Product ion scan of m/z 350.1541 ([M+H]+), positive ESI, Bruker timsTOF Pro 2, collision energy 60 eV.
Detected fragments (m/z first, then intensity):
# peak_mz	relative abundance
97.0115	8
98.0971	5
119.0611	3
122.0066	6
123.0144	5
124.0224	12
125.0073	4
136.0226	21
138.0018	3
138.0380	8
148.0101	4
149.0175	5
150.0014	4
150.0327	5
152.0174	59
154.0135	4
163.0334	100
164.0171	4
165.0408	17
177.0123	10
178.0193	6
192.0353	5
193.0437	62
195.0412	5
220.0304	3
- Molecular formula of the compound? C17H23N3O3S
- Peak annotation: 193.0437 C9H9N2OS+, 178.0193 C8H6N2OS+, 177.0123 C8H5N2OS+, 163.0334 C8H7N2S+, 98.0971 C6H12N+
- Connectivity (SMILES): COCc1nc(OC)c2c(C)c(C(=O)N3CCCCCC3)sc2n1
